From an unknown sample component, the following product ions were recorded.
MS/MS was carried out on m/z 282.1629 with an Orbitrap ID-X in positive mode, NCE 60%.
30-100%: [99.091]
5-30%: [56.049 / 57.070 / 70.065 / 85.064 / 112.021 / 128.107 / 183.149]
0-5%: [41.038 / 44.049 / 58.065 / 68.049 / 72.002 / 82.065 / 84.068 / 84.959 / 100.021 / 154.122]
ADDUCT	[M+H]+
FORMULA	C14H23N3OS
GROUPS	amide; tertiary amine; piperazine; thiazole
SMILES	CCCCC(=O)N1CCN(Cc2nc(C)cs2)CC1
